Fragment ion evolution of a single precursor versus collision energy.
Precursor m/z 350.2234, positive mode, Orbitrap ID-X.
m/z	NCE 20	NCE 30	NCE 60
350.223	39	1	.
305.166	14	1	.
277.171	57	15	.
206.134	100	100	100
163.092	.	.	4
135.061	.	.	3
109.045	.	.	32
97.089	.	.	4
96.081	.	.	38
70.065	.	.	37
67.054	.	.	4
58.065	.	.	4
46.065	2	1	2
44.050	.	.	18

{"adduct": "[M+H]+", "fragments": "305.166 C17H22FN2O2+; 277.171 C16H22FN2O+; 206.134 C13H17FN+; 109.045 C7H6F+; 96.081 C6H10N+; 70.065 C4H8N+; 44.050 C2H6N+", "formula": "C19H28FN3O2", "smiles": "CC(NC(=O)CN1CCC(Cc2cccc(F)c2)CC1)C(=O)N(C)C"}
